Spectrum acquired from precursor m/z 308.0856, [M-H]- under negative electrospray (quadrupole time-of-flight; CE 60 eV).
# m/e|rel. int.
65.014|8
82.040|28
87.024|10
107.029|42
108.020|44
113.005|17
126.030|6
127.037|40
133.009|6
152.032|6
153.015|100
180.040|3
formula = C14H13F2N3O3
smiles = CCOC(=O)c1cc(NC(=O)Cc2ccc(F)c(F)c2)[nH]n1
